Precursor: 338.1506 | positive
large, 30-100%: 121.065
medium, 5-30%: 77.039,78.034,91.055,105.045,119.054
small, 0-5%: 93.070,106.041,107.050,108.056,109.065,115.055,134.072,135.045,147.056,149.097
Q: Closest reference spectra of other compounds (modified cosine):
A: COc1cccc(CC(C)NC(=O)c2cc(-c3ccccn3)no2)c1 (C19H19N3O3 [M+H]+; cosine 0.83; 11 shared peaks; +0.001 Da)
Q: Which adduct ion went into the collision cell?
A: [M+H]+
Q: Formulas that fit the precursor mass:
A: C12H19N9OS (0.0 ppm), C12H24F4NO3P (+1.0 ppm), C19H19N3O3 (+2.0 ppm); 49 CHNOPSFCl formulas within 10 ppm
Q: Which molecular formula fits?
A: C19H19N3O3
Q: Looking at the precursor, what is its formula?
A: C19H20N3O3+
Q: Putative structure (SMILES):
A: c1(=O)c(C(=O)NC(CC)c2ccc(OC)cc2)cnc2ccccn12
Q: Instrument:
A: Bruker timsTOF Pro 2
Q: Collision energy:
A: 60 eV
Q: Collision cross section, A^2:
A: 191.5
